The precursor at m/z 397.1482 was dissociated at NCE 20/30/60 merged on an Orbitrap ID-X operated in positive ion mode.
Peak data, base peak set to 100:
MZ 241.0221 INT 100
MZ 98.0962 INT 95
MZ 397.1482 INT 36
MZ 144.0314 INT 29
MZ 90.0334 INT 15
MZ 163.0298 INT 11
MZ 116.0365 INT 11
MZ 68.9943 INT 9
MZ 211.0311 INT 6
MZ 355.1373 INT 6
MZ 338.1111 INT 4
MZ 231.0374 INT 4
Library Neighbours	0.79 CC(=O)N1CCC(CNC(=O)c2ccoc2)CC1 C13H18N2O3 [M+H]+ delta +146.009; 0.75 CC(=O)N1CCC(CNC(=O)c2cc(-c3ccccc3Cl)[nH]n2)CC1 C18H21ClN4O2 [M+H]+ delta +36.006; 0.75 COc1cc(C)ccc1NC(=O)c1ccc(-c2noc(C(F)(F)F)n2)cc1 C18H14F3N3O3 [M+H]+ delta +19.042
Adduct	[M+H]+
Formula	C18H19F3N4O3
Fragments	355.1373 C16H18F3N4O2+; 338.1111 C16H15F3N3O2+; 241.0221 C10H4F3N2O2+; 144.0314 C8H4N2O+; 116.0365 C7H4N2+; 98.0962 C6H12N+; 90.0334 C6H4N+; 68.9943 CF3+
Groups	amide, benzene ring, piperidine, trifluoromethyl
Smiles	CC(=O)NCC1CCN(C(=O)c2ccc(-c3noc(C(F)(F)F)n3)cc2)CC1
